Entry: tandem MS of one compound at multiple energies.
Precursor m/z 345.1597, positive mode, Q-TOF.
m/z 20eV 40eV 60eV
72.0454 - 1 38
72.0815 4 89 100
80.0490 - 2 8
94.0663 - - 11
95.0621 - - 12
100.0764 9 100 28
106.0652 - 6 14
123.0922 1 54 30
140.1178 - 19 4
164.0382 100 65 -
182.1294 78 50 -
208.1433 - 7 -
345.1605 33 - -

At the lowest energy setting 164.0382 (C5H10NO3S+) is the base peak; at the highest, 72.0815 (C4H10N+) is.
Adduct: [M+H]+
Fragments: 182.1294 C9H16N3O+, 164.0382 C5H10NO3S+, 140.1178 C7H14N3+, 123.0922 C7H11N2+, 100.0764 C5H10NO+, 94.0663 C6H8N+, 72.0815 C4H10N+, 72.0454 C3H6NO+
Formula: C14H24N4O4S
Smiles: Cc1nc(CC2CCCN(S(=O)(=O)C(C)C(=O)N(C)C)C2)no1
